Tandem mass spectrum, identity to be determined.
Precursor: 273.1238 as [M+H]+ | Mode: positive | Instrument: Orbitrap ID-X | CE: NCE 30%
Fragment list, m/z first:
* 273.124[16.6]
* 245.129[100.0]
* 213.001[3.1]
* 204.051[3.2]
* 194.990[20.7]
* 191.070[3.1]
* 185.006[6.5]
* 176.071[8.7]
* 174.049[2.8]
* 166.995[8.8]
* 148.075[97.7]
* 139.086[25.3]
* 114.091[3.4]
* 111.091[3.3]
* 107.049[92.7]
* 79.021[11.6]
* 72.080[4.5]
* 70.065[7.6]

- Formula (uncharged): C15H16N2O3
- Substance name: (3Z,8aS)-3-[(4-hydroxyphenyl)methylidene]-2-methyl-6,7,8,8a-tetrahydropyrrolo[1,2-a]pyrazine-1,4-dione
- Structure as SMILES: CN1C(=O)C2CCCN2C(=O)C1=Cc1ccc(O)cc1
